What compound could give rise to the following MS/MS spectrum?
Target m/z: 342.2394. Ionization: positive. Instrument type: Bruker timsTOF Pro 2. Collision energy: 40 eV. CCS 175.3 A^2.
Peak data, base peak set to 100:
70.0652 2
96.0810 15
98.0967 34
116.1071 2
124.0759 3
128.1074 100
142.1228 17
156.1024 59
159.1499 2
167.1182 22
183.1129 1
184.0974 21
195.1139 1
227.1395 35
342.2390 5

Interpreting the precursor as [M+H]+ gives M = 342.2394 - 1.0073, i.e. 341.2321 Da.
How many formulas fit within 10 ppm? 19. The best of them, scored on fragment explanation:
C10H31N9O2S -0.1 ppm, 68%
C17H31N3O4 +2.0 ppm, 100%
C15H33F2N3OS +2.6 ppm, 68%
C13H27N9O2 +9.8 ppm, 82%
C22H31NO2 -9.8 ppm, 74%
Selected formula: C17H31N3O4 (error +2.0 ppm, RDBE 4).
Key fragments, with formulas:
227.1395 C11H19N2O3+, loss of C6H13NO
167.1182 C9H15N2O+, loss of C8H17NO3
156.1024 C8H14NO2+, loss of C9H18N2O2
128.1074 C7H14NO+, loss of C10H18N2O3
98.0967 C6H12N+, loss of C11H20N2O4
Top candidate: N-[2-(3,3-dimethylmorpholin-4-yl)ethyl]-2-(3-methoxy-2-oxoazepan-1-yl)acetamide, C17H31N3O4, SMILES COC1CCCCN(CC(=O)NCCN2CCOCC2(C)C)C1=O
